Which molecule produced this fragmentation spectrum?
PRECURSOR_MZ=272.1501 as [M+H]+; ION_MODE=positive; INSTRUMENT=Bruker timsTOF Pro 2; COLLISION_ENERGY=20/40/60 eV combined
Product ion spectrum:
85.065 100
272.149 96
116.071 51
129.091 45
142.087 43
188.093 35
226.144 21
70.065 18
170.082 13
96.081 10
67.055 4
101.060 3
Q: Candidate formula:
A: C13H21NO5
Q: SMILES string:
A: CC(OCC1CCCO1)C(=O)N1CCCC1C(=O)O
